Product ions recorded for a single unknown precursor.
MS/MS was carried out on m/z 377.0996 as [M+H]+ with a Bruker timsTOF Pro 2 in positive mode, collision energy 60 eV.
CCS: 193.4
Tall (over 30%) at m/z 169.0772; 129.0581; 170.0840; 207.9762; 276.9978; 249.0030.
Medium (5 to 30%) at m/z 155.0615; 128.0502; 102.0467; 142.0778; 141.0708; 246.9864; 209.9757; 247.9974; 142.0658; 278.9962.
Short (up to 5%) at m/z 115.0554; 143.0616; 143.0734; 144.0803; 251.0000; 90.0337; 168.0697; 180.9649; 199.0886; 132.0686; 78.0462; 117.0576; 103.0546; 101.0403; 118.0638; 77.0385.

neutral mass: 376.0899
formula: C17H21BrN4O
groups: amide; primary amine; benzene ring; pyrrolidine; pyrazole; aryl bromide
smiles: Cc1nn(-c2ccc(C(=O)N3CCC(CN)C3)cc2)c(C)c1Br
